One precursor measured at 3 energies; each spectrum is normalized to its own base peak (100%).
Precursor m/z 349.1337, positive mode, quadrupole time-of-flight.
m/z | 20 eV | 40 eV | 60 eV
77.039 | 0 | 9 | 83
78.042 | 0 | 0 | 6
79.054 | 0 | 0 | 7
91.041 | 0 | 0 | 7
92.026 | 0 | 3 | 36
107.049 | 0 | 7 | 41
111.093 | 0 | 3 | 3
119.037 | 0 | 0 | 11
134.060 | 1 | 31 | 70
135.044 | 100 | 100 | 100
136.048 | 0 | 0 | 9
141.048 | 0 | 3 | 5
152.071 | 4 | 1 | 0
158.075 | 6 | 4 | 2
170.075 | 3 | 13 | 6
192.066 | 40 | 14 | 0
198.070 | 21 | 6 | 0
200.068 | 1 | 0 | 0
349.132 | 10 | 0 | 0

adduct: [M+H]+
formula: C16H20N4O3S
smiles: COc1ccc(C(=O)NC(=O)CSc2n[nH]c(C(C)(C)C)n2)cc1
